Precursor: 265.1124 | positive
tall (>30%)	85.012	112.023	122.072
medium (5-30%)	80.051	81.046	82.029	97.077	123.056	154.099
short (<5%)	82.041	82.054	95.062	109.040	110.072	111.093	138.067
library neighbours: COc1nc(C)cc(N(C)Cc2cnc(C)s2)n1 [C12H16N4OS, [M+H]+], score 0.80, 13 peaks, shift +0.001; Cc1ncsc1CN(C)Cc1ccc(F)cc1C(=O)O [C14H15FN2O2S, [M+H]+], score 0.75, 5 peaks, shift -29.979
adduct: [M+H]+
formula: C12H16N4OS
fragments: 122.072 C6H8N3+; 112.023 C5H6NS+; 81.046 C4H5N2+
groups: methoxy; thiazole; pyrimidine
smiles: c1(N(C)Cc2scnc2C)cc(C)nc(OC)n1
instrument: Bruker timsTOF Pro 2
collision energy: 60 eV
ccs: 158.0
